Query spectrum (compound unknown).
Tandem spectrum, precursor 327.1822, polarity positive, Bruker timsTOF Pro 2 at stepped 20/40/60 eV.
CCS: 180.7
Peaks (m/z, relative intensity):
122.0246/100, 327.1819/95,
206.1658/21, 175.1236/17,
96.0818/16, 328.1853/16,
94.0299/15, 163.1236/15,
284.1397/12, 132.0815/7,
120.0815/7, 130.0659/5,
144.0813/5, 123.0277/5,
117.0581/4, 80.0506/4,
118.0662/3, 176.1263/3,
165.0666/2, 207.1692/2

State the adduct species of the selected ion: [M+H]+
Elemental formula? C18H22N4O2
Structure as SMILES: CN(CC1CCN(C)C1c1cccnc1)C(=O)c1ccc(O)nc1
